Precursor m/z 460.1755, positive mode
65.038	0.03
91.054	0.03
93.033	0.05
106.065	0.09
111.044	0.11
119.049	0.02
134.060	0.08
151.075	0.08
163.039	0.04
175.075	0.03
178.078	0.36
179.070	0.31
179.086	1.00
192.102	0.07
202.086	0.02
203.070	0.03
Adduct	[M+H]+
Formula	C27H25NO6
Precursor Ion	C27H26NO6+
Fragments	179.086 C14H11+, 179.070 C10H11O3+, 178.078 C14H10+, 151.075 C9H11O2+, 134.060 C8H8NO+
Smiles	CC1(C)Oc2ccc(CC(NC(=O)OCC3c4ccccc4-c4ccccc43)C(=O)O)cc2O1
Name	Fmoc-DOPA(acetonide)-OH
Instrument	Orbitrap ID-X
Collision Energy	60% (normalized)
